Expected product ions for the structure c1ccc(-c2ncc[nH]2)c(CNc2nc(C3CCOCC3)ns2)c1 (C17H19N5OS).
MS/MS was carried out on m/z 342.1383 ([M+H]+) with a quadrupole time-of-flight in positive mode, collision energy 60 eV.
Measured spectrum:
High (above 30% of base peak): [157.076,156.068,130.066,116.050]
Mid (5-30%): [155.061,103.055]
Low (below 5%): [172.088,145.076,129.055,128.050,89.039]
